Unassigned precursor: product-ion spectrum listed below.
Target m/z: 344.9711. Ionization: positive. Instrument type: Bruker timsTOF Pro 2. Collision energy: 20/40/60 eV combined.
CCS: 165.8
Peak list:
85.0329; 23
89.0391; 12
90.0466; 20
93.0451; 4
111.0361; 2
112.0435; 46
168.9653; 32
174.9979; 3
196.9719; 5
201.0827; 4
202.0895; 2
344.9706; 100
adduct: [M+H]+
formula: C12H10BrFN2O2S
smiles: S(=O)(=O)(Nc1ccncc1F)c1cc(C)ccc1Br
name: 2-bromo-N-(3-fluoropyridin-4-yl)-5-methylbenzene-1-sulfonamide
